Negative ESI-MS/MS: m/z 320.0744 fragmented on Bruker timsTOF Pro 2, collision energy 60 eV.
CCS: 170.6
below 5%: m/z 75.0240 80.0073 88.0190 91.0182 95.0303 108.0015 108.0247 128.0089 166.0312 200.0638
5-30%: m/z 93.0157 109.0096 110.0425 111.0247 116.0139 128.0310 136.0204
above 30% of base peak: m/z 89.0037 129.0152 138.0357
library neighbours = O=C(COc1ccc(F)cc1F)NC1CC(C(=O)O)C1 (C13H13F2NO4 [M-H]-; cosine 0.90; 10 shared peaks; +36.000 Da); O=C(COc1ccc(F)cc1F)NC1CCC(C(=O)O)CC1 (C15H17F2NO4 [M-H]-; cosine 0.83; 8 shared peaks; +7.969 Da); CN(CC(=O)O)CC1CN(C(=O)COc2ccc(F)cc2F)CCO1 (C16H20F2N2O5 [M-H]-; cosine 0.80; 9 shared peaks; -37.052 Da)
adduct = [M-H]-
neutral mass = 321.0813
candidate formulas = C16H13F2NO4 (+1.3 ppm), C17H9F2N5 (-2.9 ppm), C8H17F2N3O6S (+3.3 ppm), C13H20ClNO4S (+4.7 ppm), C14H13ClFN5O (+7.5 ppm); 70 CHNOPSFCl formulas within 10 ppm
formula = C16H13F2NO4
fragments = 138.0357 C7H5FNO-; 136.0204 C7H3FNO-; 129.0152 C6H3F2O-; 109.0096 C6H2FO-; 89.0037 C6HO-
smiles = O=C(COc1ccc(F)cc1F)NCc1cccc(C(=O)O)c1
